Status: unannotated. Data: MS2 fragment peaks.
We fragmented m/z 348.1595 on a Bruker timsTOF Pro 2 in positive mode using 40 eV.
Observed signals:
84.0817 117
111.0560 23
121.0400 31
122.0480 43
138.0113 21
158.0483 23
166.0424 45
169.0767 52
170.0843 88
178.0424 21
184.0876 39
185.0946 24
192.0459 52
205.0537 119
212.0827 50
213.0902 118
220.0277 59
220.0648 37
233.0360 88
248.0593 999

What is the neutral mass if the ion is [M+H]+? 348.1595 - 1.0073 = 347.1522 Da.
59 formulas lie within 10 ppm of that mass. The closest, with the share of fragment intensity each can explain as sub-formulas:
C12H19F2N7O3 +1.4 ppm, 93%
C15H21N7OS -1.7 ppm, 97%
C17H22ClN5O +2.7 ppm, 97%
C16H22N5O2P +3.2 ppm, 93%
C15H18FN7O2 +4.7 ppm, 96%
The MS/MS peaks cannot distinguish C17H22ClN5O from C15H21N7OS. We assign C17H22ClN5O (+2.7 ppm error, RDBE 9).
Breaking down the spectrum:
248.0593 C12H11ClN3O+, loss of C5H12N2
233.0360 C11H8ClN3O+, loss of C6H15N2
205.0537 C11H10ClN2+, loss of C6H13N3O
170.0843 C11H10N2+, loss of C6H13ClN3O
84.0817 C5H10N+, loss of C12H13ClN4O
Fragment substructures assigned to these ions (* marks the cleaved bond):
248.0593 *C(=O)Nc1cnn(-c2ccccc2Cl)c1CC
233.0360 *Cc1c(NC(*)=O)cnn1-c1ccccc1Cl
205.0537 *c1cnn(-c2ccccc2Cl)c1CC
170.0843 *c1ccccc1-n1ncc(*)c1CC
Structure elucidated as CCc1c(NC(=O)N2CC(N(C)C)C2)cnn1-c1ccccc1Cl; its formula is C17H22ClN5O.
